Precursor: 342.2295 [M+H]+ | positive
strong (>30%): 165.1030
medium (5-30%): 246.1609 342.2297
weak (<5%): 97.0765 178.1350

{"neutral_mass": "341.2216", "formula": "C19H27N5O", "fragments": "246.1609 C14H20N3O+; 178.1350 C10H16N3+; 165.1030 C9H13N2O+", "groups": "amide; tertiary amine; pyridine; piperazine; pyrazole", "smiles": "c1ccnc(CN2CCN(C(=O)CC(C)n3nc(C)cc3C)CC2)c1", "instrument": "Bruker timsTOF Pro 2", "collision_energy": "20 eV", "ccs": "188.6"}
